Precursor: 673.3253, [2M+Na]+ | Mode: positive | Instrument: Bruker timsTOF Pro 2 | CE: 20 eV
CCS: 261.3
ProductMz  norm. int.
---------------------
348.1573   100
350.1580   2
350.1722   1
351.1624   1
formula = C20H23NO3
